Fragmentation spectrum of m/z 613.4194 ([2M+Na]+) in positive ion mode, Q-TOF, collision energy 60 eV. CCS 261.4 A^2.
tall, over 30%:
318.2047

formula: C17H29NO3
fragments: 318.2047 C17H29NNaO3+
